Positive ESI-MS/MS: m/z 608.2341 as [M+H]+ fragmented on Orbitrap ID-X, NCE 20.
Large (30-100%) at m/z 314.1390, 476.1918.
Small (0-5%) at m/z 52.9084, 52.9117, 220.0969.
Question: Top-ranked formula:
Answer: C29H37NO13
Question: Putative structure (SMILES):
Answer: CC(=O)N1CCc2ccc(O)c(OC3OC(COC4OCC(O)(CO)C4O)C(O)C(O)C3O)c2C1Cc1ccc(O)cc1
